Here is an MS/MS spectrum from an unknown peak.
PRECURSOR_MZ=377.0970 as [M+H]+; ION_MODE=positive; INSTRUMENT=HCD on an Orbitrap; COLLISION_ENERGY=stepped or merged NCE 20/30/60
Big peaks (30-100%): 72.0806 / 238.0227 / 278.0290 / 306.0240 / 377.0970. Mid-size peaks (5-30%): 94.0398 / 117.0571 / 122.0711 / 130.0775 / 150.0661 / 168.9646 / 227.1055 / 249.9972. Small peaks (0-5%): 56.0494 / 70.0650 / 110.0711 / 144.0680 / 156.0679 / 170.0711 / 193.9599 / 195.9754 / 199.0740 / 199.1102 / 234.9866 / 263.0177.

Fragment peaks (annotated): 306.0240 C13H13BrN3O+, 278.0290 C12H13BrN3+, 249.9972 C10H9BrN3+, 238.0227 C11H13BrN+, 227.1055 C13H13N3O+, 168.9646 C7H6Br+, 122.0711 C6H8N3+, 72.0806 C4H10N+
Molecular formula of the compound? C17H21BrN4O
What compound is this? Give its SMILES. CCn1cc(NC(=O)C(c2ccc(Br)cc2)N2CCCC2)cn1
